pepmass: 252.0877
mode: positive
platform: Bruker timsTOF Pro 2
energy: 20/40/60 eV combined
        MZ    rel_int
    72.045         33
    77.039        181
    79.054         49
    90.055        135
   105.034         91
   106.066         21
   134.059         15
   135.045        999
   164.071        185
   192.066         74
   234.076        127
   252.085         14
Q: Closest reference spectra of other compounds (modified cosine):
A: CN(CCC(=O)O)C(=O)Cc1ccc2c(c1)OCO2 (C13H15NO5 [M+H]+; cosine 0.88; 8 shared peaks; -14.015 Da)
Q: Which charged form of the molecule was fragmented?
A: [M+H]+
Q: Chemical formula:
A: C12H13NO5
Q: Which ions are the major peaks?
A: 234.076 C12H12NO4+; 164.071 C9H10NO2+; 135.045 C8H7O2+; 90.055 C3H8NO2+; 77.039 C6H5+
Q: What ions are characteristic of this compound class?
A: 135.045 = methylenedioxybenzyl or methoxybenzoyl; 77.039 = phenyl
Q: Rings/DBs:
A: 7
Q: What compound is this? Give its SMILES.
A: O=C(O)CCNC(=O)Cc1ccc2c(c1)OCO2
Q: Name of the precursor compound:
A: 3-[2-(1,3-dioxaindan-5-yl)acetamido]propanoic acid
